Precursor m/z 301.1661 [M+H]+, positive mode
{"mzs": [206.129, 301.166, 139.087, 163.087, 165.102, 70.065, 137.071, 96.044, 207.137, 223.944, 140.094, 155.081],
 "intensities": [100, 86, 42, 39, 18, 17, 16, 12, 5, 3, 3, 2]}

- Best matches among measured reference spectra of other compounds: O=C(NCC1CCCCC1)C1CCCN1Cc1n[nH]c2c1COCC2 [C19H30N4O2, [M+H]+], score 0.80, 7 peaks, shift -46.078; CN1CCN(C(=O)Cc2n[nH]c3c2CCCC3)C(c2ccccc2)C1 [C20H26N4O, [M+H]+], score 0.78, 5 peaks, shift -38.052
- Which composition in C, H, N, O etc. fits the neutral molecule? C16H20N4O2
- Major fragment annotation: 206.129 C11H16N3O+, 163.087 C9H11N2O+, 139.087 C7H11N2O+
- Report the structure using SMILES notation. c1cncc(OC2CCN(Cc3n[nH]c4c3COCC4)C2)c1
- Which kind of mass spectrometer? Orbitrap ID-X
- Energy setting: NCE 20%
